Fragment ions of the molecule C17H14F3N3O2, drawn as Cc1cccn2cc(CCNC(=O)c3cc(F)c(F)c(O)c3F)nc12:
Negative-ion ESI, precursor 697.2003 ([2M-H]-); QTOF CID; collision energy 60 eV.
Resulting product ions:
> 30 % | 348.097 [C17H13F3N3O2-]
5–30 % | 127.001 147.006 [C6H2F3O-]
CCS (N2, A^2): 235.9
